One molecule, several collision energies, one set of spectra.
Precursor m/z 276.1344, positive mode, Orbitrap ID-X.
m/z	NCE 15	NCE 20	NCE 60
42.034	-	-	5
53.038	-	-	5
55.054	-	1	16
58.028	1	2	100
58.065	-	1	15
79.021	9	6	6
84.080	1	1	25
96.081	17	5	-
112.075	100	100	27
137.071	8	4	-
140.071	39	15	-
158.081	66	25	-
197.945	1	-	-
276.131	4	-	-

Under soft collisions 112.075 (C6H10NO+) leads; under hard collisions 58.028 (C2H4NO+) leads.
{"adduct": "[M+H]+", "formula": "C14H17N3O3", "smiles": "CNC(=O)C1(c2nc(-c3cc(C)oc3C)no2)CCC1"}
